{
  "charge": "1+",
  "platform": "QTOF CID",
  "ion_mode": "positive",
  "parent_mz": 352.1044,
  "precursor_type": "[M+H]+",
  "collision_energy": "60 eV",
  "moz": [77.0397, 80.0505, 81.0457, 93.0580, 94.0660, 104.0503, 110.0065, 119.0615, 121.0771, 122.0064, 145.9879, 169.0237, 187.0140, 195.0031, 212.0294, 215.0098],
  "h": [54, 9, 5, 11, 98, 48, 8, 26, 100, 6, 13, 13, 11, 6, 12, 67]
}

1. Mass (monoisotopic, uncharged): 351.0965
2. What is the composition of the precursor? C15H16F2N5OS+
3. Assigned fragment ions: 215.0098 C8H5F2N2OS+, 212.0294 C8H7FN3OS+, 187.0140 C7H5F2N2S+
4. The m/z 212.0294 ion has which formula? C8H7FN3OS+
5. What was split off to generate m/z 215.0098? C7H11N3
6. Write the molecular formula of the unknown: C15H15F2N5OS
7. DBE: 10
8. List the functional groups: amide; thiophene; imidazole; pyrazole
9. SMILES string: Cn1nc(C(F)F)c2cc(C(=O)NC3CCc4[nH]cnc4C3)sc21
